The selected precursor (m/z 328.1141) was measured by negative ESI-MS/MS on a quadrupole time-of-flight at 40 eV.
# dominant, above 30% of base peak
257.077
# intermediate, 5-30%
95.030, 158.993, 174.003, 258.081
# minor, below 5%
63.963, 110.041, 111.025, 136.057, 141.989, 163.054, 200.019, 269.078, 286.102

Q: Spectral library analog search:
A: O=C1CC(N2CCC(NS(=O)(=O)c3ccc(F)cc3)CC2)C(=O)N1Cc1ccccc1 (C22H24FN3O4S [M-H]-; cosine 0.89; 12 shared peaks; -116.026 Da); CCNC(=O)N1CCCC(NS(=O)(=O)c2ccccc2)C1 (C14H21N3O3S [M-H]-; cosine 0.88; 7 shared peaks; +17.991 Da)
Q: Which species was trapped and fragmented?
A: [M-H]-
Q: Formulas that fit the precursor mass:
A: C14H20FN3O3S (+1.3 ppm), C11H25Cl2N5S (+1.8 ppm), C12H25FNO4PS (-3.7 ppm), C16H18F3NO3 (-7.6 ppm); 52 CHNOPSFCl formulas within 10 ppm
Q: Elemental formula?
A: C14H20FN3O3S
Q: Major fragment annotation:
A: 257.077 C11H14FN2O2S-; 174.003 C6H5FNO2S-; 158.993 C6H4FO2S-; 95.030 C6H4F-
Q: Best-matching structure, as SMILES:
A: NC(=O)CCN1CCC(NS(=O)(=O)c2ccc(F)cc2)CC1
